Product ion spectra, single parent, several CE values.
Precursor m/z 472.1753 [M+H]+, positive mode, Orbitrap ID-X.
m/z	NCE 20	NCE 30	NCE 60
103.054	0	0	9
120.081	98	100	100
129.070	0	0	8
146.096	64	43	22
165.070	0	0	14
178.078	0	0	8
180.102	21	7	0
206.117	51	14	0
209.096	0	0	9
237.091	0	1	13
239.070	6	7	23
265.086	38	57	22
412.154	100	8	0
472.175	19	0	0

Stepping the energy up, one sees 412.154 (C26H22NO4+) lose its lead to 120.081 (C8H10N+).
Fragment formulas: 412.154 C26H22NO4+; 265.086 C17H13O3+; 239.070 C15H11O3+; 237.091 C16H13O2+; 206.117 C12H16NO2+; 180.102 C10H14NO2+; 146.096 C10H12N+; 120.081 C8H10N+
Molecular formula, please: C28H25NO6
Inferred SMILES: COC(=O)C(Cc1ccccc1)NC(=O)C(C)Oc1ccc2c(-c3ccccc3)cc(=O)oc2c1
Compound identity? EiM07-19709
